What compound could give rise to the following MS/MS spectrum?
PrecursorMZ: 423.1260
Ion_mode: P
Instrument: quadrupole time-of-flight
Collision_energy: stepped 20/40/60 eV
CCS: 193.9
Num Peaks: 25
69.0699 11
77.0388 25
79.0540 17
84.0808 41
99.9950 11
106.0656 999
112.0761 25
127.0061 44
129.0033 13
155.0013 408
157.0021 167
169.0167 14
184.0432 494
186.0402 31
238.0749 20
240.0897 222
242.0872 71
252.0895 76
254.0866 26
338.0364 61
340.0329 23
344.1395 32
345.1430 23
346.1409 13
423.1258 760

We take [M+H]+, so the intact neutral weighs 423.1260 - 1.0073 = 422.1187 Da.
Of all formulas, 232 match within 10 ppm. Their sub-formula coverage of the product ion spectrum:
C18H15FN10S +0.3 ppm, 99%
C10H16F6N10S +0.7 ppm, 99%
C19H23ClN4O3S +1.9 ppm, 99%
Coverage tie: C19H23ClN4O3S and C18H15FN10S. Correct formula C19H23ClN4O3S, mass error +1.9 ppm, RDBE 10.
Fragment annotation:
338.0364 C14H13ClN3O3S+, loss of piperidine (C5H11N)
252.0895 C12H15ClN3O+, loss of C7H9NO2S
240.0897 C11H15ClN3O+, loss of C8H9NO2S
184.0432 C8H10NO2S+, loss of C11H14ClN3O
155.0013 C6H4ClN2O+, loss of C13H20N2O2S
127.0061 C5H4ClN2+, loss of C14H20N2O3S
106.0656 C7H8N+, loss of C12H16ClN3O3S
Substructures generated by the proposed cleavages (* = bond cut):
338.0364 *C(=O)c1cnc(NCc2ccc(NS(C)(=O)=O)cc2)c(Cl)c1
252.0895 *CNc1ncc(C(=O)N2CCCCC2)cc1Cl
240.0897 *Nc1ncc(C(=O)N2CCCCC2)cc1Cl
184.0432 *Cc1ccc(NS(C)(=O)=O)cc1
With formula C19H23ClN4O3S, the structure that explains the spectrum is CS(=O)(=O)Nc1ccc(CNc2ncc(C(=O)N3CCCCC3)cc2Cl)cc1.
Similar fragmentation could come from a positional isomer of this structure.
